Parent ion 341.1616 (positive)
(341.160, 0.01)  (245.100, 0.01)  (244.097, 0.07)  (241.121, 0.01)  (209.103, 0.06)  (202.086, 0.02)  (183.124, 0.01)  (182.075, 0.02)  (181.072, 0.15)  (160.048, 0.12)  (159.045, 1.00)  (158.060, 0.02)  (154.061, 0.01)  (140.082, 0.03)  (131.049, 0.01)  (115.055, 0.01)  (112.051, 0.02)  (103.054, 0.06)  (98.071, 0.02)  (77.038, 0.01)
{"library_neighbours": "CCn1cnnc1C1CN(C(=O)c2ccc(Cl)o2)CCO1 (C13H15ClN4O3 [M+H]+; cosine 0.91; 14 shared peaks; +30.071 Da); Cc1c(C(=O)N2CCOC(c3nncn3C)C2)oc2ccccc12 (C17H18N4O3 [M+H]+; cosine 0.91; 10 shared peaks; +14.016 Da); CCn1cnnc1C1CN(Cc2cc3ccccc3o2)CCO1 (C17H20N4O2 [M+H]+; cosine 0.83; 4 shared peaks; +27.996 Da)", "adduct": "[M+H]+", "candidate_formulas": "C18H20N4O3 (+2.3 ppm), C16H22F2N4S (+2.9 ppm), C23H20N2O (-9.5 ppm); 48 CHNOPSFCl formulas within 10 ppm", "formula": "C18H20N4O3", "fragments": "244.097 C14H14NO3+, 209.103 C9H13N4O2+, 181.072 C7H9N4O2+, 159.045 C10H7O2+, 103.054 C8H7+", "smiles": "CCn1cnnc1C1CN(C(=O)c2oc3ccccc3c2C)CCO1", "instrument": "Bruker timsTOF Pro 2", "collision_energy": "40 eV", "ccs": "179.3"}
